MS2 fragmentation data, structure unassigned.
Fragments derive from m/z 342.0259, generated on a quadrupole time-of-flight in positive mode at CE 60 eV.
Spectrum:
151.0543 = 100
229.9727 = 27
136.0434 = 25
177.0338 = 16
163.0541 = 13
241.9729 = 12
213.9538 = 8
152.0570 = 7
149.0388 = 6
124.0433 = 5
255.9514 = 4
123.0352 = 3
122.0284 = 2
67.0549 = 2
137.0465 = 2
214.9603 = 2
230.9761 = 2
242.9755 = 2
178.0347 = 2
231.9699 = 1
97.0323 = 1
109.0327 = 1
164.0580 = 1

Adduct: [M+H]+
Formula: C13H13BrFN3O2
Smiles: O=C(Nc1nc2cc(Br)c(F)cc2[nH]1)C1CCCOC1
